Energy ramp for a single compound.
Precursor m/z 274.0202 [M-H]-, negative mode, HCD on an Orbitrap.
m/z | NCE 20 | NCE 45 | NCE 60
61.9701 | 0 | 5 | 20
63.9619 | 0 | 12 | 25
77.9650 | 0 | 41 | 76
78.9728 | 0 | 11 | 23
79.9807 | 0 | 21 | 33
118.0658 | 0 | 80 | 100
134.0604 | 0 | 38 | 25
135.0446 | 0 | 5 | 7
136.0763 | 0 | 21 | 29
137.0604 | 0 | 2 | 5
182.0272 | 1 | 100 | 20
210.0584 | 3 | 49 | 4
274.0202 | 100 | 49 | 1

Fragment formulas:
210.0584 C10H12NO2S-, 182.0272 C8H8NO2S-, 79.9807 H2NO2S-, 78.9728 HNO2S-, 77.9650 NO2S-, 63.9619 O2S-, 61.9701 NOS-
Candidate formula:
C10H13NO4S2
State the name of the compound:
meticrane
What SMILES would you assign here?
Cc1cc2c(cc1S(N)(=O)=O)S(=O)(=O)CCC2
